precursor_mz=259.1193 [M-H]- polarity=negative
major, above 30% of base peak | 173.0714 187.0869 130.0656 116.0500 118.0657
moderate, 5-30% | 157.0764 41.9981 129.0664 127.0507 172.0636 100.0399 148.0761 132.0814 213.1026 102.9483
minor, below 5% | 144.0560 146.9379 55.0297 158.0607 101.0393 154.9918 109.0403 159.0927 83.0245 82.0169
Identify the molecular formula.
C13H16N4O2
2D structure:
CC(O)CNC(=O)Cn1cc(-c2ccccc2)nn1
Instrument:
Orbitrap ID-X
Collision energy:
NCE 30%
